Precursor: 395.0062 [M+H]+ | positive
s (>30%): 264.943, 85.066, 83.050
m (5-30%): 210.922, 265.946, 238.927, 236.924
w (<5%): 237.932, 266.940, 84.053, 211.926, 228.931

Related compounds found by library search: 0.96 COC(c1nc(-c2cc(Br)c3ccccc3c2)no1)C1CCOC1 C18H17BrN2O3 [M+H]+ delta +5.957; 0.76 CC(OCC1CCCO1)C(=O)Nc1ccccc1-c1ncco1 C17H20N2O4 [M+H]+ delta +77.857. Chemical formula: C16H15BrN2O3S. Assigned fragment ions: 264.943 C10H6BrN2S+, 85.066 C5H9O+, 83.050 C5H7O+. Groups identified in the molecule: methoxy, benzene ring, thiophene, aryl bromide. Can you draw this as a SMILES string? COC(c1nc(-c2ccc3scc(Br)c3c2)no1)C1CCOC1. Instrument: Bruker timsTOF Pro 2. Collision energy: 40 eV. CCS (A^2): 179.7.
